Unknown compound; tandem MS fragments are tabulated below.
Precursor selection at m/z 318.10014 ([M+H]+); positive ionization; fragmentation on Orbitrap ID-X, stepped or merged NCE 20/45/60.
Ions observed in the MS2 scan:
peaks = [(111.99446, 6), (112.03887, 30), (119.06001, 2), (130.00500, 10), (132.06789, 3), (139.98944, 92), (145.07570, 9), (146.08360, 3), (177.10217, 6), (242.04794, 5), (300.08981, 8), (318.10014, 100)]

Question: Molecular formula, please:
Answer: C16H16ClN3O2
Question: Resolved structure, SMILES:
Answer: N1(c2ccccc2NC(=O)c2cccnc2Cl)CCOCC1
